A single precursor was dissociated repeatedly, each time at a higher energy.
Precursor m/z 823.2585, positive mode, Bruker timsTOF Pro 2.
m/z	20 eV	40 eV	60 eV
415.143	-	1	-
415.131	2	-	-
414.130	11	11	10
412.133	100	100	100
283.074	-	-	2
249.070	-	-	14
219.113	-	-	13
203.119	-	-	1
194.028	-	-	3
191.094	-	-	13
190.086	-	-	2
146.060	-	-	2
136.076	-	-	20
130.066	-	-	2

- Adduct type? [2M+H]+
- Write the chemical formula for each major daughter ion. 412.133 C21H22N3O4S+, 219.113 C12H15N2O2+, 136.076 C8H10NO+
- From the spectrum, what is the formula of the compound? C21H21N3O4S
- Canonical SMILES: COc1ccccc1N1CCC(N(C)S(=O)(=O)c2cccc3cnccc23)C1=O
